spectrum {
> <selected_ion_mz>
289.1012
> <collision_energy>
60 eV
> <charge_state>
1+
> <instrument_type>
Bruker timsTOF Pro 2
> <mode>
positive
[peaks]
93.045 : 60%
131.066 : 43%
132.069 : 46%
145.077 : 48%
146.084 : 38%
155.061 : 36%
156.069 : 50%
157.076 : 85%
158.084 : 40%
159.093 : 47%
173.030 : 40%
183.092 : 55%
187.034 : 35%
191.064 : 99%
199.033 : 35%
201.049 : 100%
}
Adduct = [M+H]+
Formula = C15H16N2O2S
Smiles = Cc1cc(-c2ncccc2NC(=O)C2CCCO2)cs1
